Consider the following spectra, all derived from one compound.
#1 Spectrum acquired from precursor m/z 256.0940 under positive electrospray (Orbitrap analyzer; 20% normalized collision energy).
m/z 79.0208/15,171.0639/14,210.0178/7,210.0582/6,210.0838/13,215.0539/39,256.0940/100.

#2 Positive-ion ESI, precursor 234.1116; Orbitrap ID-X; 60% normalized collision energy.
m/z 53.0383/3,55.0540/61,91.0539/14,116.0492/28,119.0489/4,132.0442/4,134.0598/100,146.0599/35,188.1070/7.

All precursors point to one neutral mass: 233.1048 from 256.0940 as [M+Na]+, 233.1043 from 234.1116 as [M+H]+.
{"formula": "C13H15NO3", "fragments": "from the [M+H]+ precursor, 146.0599 C9H8NO+, 134.0598 C8H8NO+, 116.0492 C8H6N+, 91.0539 C7H7+, 55.0540 C4H7+", "class": "Carboxylic acids and derivatives", "np_class": "Alkaloids > Pseudoalkaloids", "smiles": "CC(C)C(C(=O)O)N1Cc2ccccc2C1=O", "name": "(2R)-3-methyl-2-(1-oxo-2,3-dihydro-1H-isoindol-2-yl)butanoic acid", "reported_from": "Hericium erinaceus"}
